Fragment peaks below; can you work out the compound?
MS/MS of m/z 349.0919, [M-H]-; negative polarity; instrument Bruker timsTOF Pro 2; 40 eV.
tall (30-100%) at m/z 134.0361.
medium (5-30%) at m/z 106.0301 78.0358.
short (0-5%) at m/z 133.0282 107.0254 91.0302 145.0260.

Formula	C16H13F3N4O2
Smiles	CC(NC(=O)c1cccn2c(=O)[nH]nc12)c1cccc(C(F)(F)F)c1
